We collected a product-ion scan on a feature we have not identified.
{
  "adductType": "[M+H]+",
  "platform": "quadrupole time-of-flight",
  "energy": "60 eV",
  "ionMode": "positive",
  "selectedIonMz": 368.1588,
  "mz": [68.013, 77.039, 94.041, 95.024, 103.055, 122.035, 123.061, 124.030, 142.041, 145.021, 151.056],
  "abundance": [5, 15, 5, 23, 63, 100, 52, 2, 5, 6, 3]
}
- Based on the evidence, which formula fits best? C18H20F3N3O2
- SMILES: CC(C)Cn1ncc(C(=O)NC2c3cccc(F)c3OC2C)c1C(F)F
